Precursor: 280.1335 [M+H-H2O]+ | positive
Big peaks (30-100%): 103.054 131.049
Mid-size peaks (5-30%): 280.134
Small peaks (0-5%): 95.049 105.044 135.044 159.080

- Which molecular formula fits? C18H19NO3
- Structure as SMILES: COc1ccc(C(O)CNC(=O)C=Cc2ccccc2)cc1
- Exam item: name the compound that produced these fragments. (-)-aegeline
- Biological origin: Aegle marmelos, Zanthoxylum coriaceum, among others
- MS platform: Orbitrap ID-X
- Energy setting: NCE 15/20/60 merged
